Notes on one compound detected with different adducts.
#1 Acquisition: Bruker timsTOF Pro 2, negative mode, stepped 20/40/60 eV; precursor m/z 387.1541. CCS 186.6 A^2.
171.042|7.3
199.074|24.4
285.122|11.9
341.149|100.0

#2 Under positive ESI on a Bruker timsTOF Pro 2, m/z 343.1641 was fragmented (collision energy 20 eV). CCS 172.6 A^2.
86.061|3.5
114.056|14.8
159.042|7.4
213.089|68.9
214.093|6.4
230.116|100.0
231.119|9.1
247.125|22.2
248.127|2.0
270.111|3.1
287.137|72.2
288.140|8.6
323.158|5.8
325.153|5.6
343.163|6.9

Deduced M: 342.1559 from 387.1541 as [M+HCOO]-; 342.1568 from 343.1641 as [M+H]+.
formula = C17H21F3N2O2
fragments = from the [M+HCOO]- precursor, 341.149 C17H20F3N2O2-, 285.122 C14H16F3N2O-, 199.074 C11H10F3-, 171.042 C9H6F3-
smiles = O=C(CC)NCC(=O)NCC1(c2cccc(C(F)(F)F)c2)CCC1
name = N-{[({1-[3-(trifluoromethyl)phenyl]cyclobutyl}methyl)carbamoyl]methyl}propanamide
